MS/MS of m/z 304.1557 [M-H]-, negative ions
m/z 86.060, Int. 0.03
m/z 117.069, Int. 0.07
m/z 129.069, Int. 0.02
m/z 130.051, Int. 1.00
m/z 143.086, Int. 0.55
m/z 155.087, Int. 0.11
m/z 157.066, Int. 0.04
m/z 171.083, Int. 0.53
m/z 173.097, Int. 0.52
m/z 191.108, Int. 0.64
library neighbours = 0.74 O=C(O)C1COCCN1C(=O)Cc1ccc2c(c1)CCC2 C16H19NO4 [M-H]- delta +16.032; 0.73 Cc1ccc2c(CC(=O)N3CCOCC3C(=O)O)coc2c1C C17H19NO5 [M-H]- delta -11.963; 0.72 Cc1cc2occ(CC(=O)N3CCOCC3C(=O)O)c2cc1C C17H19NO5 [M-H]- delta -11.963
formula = C17H23NO4
fragments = 173.097 C12H13O-, 171.083 C12H11O-, 155.087 C12H11-, 143.086 C11H11-, 130.051 C5H8NO3-
smiles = Cc1ccc(CCCCC(=O)N2CCOCC2C(=O)O)cc1
name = 4-[5-(4-methylphenyl)pentanoyl]morpholine-3-carboxylic acid
instrument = Bruker timsTOF Pro 2
collision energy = 60 eV
ccs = 178.6
